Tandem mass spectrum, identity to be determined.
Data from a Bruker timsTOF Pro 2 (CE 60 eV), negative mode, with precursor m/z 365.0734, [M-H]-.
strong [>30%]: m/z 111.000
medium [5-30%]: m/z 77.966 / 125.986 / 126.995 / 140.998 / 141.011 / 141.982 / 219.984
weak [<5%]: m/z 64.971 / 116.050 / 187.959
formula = C17H19ClN2O3S
smiles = O=S(=O)(NC1CNCC1c1ccccc1)c1cc(Cl)ccc1OC
